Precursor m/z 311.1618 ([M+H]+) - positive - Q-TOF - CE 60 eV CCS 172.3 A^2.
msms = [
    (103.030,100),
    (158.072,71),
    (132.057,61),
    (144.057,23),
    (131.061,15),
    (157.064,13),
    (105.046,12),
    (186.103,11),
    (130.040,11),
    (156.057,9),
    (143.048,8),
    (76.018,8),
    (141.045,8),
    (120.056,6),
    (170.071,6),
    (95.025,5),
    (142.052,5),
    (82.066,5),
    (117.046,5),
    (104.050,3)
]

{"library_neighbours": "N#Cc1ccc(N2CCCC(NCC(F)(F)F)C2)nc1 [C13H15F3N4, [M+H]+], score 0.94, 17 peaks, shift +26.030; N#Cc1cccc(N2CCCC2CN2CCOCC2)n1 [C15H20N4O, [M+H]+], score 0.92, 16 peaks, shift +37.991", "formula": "C16H18N6O", "rdbe": "11", "groups": "amide; nitrile; pyridine; piperidine; pyrazole", "name": "1-[1-(5-cyanopyridin-2-yl)piperidin-3-yl]-N-methyl-1H-pyrazole-3-carboxamide", "smiles": "CNC(=O)c1ccn(C2CCCN(c3ccc(C#N)cn3)C2)n1"}
